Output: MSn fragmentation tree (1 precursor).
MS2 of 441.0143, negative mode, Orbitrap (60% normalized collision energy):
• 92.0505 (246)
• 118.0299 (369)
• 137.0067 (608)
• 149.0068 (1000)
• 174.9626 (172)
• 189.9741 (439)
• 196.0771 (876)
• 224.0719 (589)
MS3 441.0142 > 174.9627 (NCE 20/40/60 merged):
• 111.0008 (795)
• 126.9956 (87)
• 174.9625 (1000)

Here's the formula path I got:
C21H14ClN2O3S2- -(C15H10N2OS)-> C6H4ClO2S-
Adduct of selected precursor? [M-H]-
Molecular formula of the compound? C21H15ClN2O3S2
Proposed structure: O=C1C(c2ccccc2)SC(=NS(=O)(=O)c2ccc(Cl)cc2)N1c1ccccc1
Compound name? 4-chloro-N-[(2Z)-4-oxo-3,5-diphenyl-1,3-thiazolidin-2-ylidene]benzenesulfonamide
